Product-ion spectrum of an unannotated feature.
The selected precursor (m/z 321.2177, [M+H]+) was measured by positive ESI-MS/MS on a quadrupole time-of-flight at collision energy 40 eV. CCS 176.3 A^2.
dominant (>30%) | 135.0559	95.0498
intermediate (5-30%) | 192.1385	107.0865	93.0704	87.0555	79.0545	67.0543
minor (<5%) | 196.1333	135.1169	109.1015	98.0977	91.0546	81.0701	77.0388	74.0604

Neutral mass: 320.2100. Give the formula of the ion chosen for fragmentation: C18H29N2O3+. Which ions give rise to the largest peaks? 192.1385 C12H18NO+, 135.0559 C7H7N2O+, 95.0498 C6H7O+. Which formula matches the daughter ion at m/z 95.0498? C6H7O+. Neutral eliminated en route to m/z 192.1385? C6H11NO2. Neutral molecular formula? C18H28N2O3. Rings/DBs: 6. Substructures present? urea, furan. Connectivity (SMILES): Cc1ccc(CN(C)C(=O)NC2CCOC3(CCCCC3)C2)o1.
